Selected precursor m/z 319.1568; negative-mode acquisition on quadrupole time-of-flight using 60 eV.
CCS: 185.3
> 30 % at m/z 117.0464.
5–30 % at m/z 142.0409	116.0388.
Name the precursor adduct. [M-H]-. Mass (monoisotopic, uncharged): 320.1637. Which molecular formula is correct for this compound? C19H20N4O. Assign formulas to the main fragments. 142.0409 C8H4N3-; 117.0464 C7H5N2-; 116.0388 C7H4N2-. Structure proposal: O=C(NCC1CCN(c2ccccc2)C1)c1c[nH]c2cccnc12.
